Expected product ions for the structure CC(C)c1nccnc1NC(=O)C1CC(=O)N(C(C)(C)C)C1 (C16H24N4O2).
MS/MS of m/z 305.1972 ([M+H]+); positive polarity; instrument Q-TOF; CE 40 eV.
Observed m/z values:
    (192.114 | 100) [C10H14N3O+]
    (138.103 | 94) [C7H12N3+]
    (121.077 | 38) [C7H9N2+]
    (204.114 | 18) [C11H14N3O+]
    (174.103 | 18) [C10H12N3+]
    (220.108 | 18) [C11H14N3O2+]
    (84.044 | 17) [C4H6NO+]
    (112.040 | 13) [C5H6NO2+]
